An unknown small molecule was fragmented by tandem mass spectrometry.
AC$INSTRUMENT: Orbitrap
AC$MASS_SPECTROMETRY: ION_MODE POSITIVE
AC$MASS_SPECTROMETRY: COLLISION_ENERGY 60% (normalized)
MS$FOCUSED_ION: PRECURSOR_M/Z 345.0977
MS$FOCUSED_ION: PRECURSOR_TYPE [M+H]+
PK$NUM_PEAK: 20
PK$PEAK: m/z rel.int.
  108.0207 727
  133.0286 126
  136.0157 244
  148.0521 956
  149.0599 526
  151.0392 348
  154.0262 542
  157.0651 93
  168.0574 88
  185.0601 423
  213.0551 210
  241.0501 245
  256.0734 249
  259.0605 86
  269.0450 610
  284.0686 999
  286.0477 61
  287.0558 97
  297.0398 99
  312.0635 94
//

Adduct [M+H]+ -> M = 345.0977 - 1.0073 = 344.0904 Da
Note: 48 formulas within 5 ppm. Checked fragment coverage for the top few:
C11H16N6O5S +0.4 ppm, 88%
C18H16O7 +2.4 ppm, 99%
C16H18F2O4S +3.0 ppm, 90%
Fragments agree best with C18H16O7, which has 11 rings plus double bonds and a +2.4 ppm error.
The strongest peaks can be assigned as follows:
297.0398 C16H9O6+, loss of C2H8O
284.0686 C16H12O5+, loss of C2H5O2
269.0450 C15H9O5+, loss of C3H8O2
256.0734 C15H12O4+, loss of C3H5O3
149.0599 C9H9O2+, loss of C9H8O5
148.0521 C9H8O2+, loss of C9H9O5
108.0207 C6H4O2+, loss of C12H13O5
What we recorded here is Eupatorin, with formula C18H16O7 and SMILES COc1ccc(-c2cc(=O)c3c(O)c(OC)c(OC)cc3o2)cc1O.
